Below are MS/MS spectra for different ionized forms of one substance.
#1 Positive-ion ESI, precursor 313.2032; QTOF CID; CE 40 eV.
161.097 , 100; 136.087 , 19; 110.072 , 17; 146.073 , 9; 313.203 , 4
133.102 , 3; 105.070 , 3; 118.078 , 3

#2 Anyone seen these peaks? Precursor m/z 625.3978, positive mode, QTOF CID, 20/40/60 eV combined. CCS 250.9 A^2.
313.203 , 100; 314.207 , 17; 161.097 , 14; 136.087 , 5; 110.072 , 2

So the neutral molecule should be 312.1959 from 313.2032 as [M+H]+; 312.1953 from 625.3978 as [2M+H]+.
State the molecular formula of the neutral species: C18H24N4O
What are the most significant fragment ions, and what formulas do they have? from the [2M+H]+ precursor, 313.203 C18H25N4O+, 161.097 C11H13O+, 136.087 C7H10N3+
SMILES: c1cc(C(=O)NC(C)c2nnc3n2CCC3)ccc1C(C)(C)C
